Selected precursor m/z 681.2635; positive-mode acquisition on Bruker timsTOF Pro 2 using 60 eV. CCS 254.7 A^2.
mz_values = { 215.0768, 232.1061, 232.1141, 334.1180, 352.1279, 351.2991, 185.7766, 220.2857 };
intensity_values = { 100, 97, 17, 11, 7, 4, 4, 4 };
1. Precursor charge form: [2M+Na]+
2. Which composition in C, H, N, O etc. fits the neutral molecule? C17H19N3O4
3. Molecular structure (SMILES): COc1cnc(C2(NC(=O)c3ccccc3O)CCCC2)[nH]c1=O
